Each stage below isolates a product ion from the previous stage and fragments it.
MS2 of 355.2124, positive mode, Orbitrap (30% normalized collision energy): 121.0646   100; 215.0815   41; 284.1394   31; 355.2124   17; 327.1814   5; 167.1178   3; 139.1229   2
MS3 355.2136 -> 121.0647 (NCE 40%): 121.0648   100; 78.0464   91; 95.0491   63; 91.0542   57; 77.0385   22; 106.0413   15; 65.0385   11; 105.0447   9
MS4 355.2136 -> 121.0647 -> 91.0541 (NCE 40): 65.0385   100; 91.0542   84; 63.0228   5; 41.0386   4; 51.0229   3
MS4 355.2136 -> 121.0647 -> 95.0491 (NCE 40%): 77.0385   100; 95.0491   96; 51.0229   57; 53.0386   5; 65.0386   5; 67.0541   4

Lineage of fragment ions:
C20H27N4O2+ -(C12H18N4O)-> C8H9O+ -(CH2O)-> C7H7+
C20H27N4O2+ -(C12H18N4O)-> C8H9O+ -(C2H2)-> C6H7O+
What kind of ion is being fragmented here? [M+H]+. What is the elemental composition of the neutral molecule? C20H26N4O2. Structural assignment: c1(Cn2cc(C(=O)N3CCC(N4CCCC4)C3)cn2)ccc(OC)cc1.
